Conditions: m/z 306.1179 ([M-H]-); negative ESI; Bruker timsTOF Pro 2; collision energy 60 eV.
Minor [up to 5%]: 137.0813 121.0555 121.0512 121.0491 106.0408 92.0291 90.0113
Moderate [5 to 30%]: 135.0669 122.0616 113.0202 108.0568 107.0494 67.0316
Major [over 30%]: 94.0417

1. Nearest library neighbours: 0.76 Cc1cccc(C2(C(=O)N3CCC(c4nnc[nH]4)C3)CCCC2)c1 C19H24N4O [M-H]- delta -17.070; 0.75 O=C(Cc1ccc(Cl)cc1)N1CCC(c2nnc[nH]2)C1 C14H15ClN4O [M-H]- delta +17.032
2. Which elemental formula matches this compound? C14H15F2N5O
3. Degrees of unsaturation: 9
4. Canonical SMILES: CN(C)c1ncncc1NC(=O)NCc1cc(F)ccc1F
